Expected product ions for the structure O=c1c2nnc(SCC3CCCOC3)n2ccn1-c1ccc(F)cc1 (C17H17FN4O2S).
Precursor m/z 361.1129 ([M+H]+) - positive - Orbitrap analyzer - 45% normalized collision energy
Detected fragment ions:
55.054 11
57.033 22
69.070 15
79.054 16
81.070 59
176.062 12
205.065 49
263.040 100
